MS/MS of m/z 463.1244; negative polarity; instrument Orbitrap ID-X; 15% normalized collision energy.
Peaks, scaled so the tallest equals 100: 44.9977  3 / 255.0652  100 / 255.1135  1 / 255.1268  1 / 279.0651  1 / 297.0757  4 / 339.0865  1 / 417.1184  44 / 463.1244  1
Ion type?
[M+HCOO]-
Provide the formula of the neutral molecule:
C21H22O9
Annotation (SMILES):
O=C1CC(c2ccccc2)Oc2cc(OC3OC(CO)C(O)C(O)C3O)cc(O)c21
Proposed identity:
Pinocembrin-7-O-D-glucoside
Organisms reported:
Viscum articulatum, Viscum coloratum
